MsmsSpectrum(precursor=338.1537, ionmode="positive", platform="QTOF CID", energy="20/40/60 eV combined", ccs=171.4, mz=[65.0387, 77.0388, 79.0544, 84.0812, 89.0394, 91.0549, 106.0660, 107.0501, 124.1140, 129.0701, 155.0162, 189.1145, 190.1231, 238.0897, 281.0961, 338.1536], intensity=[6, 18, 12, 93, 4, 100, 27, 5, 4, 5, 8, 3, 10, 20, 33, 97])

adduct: [M+H]+
diagnostic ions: 91.0549 = benzyl/tropylium; 84.0812 = tetrahydropyridinium (piperidine type); 77.0388 = phenyl
formula: C16H23N3O3S
smiles: C=CCNC(=O)NCc1cccc(S(=O)(=O)N2CCCCC2)c1
name: 1-{[3-(piperidine-1-sulfonyl)phenyl]methyl}-3-(prop-2-en-1-yl)urea
